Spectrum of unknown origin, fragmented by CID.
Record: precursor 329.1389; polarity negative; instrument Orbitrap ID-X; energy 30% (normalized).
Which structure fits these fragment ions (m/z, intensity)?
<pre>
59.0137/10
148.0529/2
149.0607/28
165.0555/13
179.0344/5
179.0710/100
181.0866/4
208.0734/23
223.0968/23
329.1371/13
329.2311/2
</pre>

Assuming [M-H]-, subtracting the adduct gives 329.1389 + 1.0073 = 330.1462 Da for the neutral.
My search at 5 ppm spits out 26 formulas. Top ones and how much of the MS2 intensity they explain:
C14H23ClN4O3 +0.9 ppm, 100%
C17H24F2O2S -1.0 ppm, 100%
C13H23N4O4P +1.5 ppm, 100%
C19H22O5 -1.7 ppm, 100%
C12H19FN6O4 +3.0 ppm, 100%
Result: C19H22O5 (-1.7 ppm, RDBE 9). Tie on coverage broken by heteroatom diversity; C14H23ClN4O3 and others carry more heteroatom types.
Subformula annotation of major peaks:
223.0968 C12H15O4-, loss of C7H6O
208.0734 C11H12O4-, loss of C8H9O
179.0710 C10H11O3-, loss of C9H10O2
165.0555 C9H9O3-, loss of C10H12O2
149.0607 C9H9O2-, loss of C10H12O3
Rough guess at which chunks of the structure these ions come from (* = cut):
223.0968 *CC(=O)OCCCc1ccc(O)c(OC)c1
208.0734 *C(=O)OCCCc1ccc(O)c(OC)c1
179.0710 *COC(=O)CCc1ccc(O)cc1
165.0555 *OC(=O)CCc1ccc(O)cc1
What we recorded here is 3-(4-hydroxy-3-methoxyphenyl)propyl 3-(4-hydroxyphenyl)propanoate, with formula C19H22O5 and SMILES COc1cc(CCCOC(=O)CCc2ccc(O)cc2)ccc1O.
NP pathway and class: Shikimates and Phenylpropanoids / Diarylheptanoids / Linear diarylheptanoids
Found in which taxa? Dendrobium plicatile
